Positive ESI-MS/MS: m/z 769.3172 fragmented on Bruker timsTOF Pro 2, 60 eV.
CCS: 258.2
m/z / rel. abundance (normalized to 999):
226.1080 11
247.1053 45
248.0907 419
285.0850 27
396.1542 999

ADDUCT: [2M+Na]+
NEUTRAL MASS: 373.1638
FORMULA: C19H23N3O5
SMILES: C(=O)(CCCc1nc(-c2ccc(OC)cc2)no1)N1CCCC(C(=O)O)C1
NAME: 1-{4-[3-(4-methoxyphenyl)-1,2,4-oxadiazol-5-yl]butanoyl}piperidine-3-carboxylic acid
